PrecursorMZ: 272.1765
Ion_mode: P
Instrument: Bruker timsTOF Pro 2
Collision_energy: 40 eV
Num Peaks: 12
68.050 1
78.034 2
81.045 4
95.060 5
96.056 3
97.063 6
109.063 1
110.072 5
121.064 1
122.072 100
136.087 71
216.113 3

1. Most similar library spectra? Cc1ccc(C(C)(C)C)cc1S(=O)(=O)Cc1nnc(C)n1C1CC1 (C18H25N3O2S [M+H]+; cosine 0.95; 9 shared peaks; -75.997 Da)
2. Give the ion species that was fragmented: [M+H]+
3. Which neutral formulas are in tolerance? C8H23ClFN7 (+1.7 ppm), C16H21N3O (+2.8 ppm), C15H26ClNO (-3.9 ppm), C11H21F4N3 (+7.6 ppm); 9 CHNOPSFCl formulas within 10 ppm
4. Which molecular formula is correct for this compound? C16H21N3O
5. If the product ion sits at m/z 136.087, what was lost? C9H12O
6. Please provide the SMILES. Cc1nnc(COc2cccc(C(C)C)c2)n1C1CC1
